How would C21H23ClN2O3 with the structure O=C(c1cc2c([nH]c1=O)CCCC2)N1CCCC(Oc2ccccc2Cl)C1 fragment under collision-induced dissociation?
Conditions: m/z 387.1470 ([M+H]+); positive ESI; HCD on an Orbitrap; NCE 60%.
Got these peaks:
56.049 28
84.081 126
93.070 56
120.081 65
148.076 46
166.086 30
176.071 96
194.081 999
